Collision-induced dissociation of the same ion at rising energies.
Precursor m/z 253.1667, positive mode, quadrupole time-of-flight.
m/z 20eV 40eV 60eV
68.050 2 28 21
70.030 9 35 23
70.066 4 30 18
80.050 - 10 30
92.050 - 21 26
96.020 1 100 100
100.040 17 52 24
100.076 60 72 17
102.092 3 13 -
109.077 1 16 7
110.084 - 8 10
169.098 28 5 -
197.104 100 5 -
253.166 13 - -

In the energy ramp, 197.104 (C8H13N4O2+) starts as the base peak and 96.020 (C3H2N3O+) ends as it.
- The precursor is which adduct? [M+H]+
- Assign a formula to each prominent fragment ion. 197.104 C8H13N4O2+, 109.077 C6H9N2+, 102.092 C5H12NO+, 100.076 C5H10NO+, 100.040 C4H6NO2+, 96.020 C3H2N3O+, 92.050 C6H6N+, 80.050 C5H6N+
- Best-fit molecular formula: C12H20N4O2
- 2D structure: COC1CCN(C(=O)c2cn(C(C)(C)C)nn2)C1
